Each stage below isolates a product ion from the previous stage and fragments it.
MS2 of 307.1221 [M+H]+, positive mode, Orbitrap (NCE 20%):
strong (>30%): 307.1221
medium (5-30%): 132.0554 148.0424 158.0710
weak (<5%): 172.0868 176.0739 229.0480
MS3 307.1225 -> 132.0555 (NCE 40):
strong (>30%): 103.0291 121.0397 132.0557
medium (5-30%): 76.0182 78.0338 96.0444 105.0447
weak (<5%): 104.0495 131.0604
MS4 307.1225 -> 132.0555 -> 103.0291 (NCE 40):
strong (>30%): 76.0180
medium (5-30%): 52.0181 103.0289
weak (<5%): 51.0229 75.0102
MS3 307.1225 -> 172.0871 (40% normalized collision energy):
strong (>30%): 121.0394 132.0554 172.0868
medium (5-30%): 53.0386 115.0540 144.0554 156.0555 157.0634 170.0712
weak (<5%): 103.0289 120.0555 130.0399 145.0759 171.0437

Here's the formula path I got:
C14H19N4O2S+ -(C7H13NO2S)-> C7H6N3+ -(CH3N)-> C6H3N2+
C14H19N4O2S+ -(C4H9NO2S)-> C10H10N3+
Question: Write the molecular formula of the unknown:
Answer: C14H18N4O2S
Question: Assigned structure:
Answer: CN(CC1CN(c2cccc(C#N)n2)C1)S(=O)(=O)C1CC1
Question: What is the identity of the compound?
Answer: N-{[1-(6-cyanopyridin-2-yl)azetidin-3-yl]methyl}-N-methylcyclopropanesulfonamide
